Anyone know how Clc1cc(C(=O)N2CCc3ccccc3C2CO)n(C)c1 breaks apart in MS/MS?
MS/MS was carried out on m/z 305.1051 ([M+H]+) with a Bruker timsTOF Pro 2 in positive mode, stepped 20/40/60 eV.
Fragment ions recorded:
78.0340   12 = C5H4N+
79.0416   5 = C5H5N+
86.9998   11
91.0547   3 = C7H7+
114.0114   15 = C5H5ClN+
116.0269   3 = C5H7ClN+
117.0705   4 = C9H9+
119.0864   3 = C9H11+
128.0626   4 = C10H8+
129.0703   8 = C10H9+
131.0736   2 = C9H9N+
142.0063   100 = C6H5ClNO+
146.0972   35 = C10H12N+
190.0866   4 = C11H12NO2+
287.0936   3 = C16H16ClN2O+
305.1052   8 = C16H18ClN2O2+
Ion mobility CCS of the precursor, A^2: 169.7
